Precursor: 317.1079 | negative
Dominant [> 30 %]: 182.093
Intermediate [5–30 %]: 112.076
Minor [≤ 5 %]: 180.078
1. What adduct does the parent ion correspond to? [M-H]-
2. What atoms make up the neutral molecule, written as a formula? C15H18N4O2S
3. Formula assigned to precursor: C15H17N4O2S-
4. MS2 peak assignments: 112.076 C6H10NO-
5. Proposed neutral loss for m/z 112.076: C9H7N3OS
6. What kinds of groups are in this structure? alcohol; urea; benzene ring; piperidine
7. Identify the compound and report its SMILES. O=C(Nc1nc(-c2ccccc2)ns1)N1CCC(CO)CC1
8. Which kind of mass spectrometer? Bruker timsTOF Pro 2
9. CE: 60 eV
10. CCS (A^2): 181.8
